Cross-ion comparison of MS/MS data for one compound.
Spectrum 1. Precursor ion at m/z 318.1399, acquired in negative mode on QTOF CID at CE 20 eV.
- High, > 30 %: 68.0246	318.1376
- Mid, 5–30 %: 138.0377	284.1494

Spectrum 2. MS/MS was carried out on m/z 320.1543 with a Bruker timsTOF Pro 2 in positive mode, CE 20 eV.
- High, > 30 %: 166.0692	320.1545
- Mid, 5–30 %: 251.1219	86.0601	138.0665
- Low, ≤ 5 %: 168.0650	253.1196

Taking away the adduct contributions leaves 319.1472 from 318.1399 as [M-H]-; 319.1470 from 320.1543 as [M+H]+.
Provide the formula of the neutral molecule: C15H21N5OS. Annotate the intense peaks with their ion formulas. from the [M-H]- precursor, 138.0377 C7H8NS-, 68.0246 C2H2N3-. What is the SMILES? CC(NC(=O)CCCn1cncn1)c1nc2c(s1)CCCC2. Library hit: N-[1-(4,5,6,7-tetrahydro-1,3-benzothiazol-2-yl)ethyl]-4-(1H-1,2,4-triazol-1-yl)butanamide.
